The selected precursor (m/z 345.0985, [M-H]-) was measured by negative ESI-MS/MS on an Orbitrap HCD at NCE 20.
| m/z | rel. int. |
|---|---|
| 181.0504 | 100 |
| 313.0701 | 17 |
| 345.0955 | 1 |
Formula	C18H18O7
Fragments	181.0504 C9H9O4-
Rdbe	10
Groups	ester, ketone, phenol, methoxy, benzene ring
Smiles	COC(=O)c1cc(O)cc(OC)c1C(=O)c1c(O)cc(C)cc1OC
Name	Monomethylsulochrin
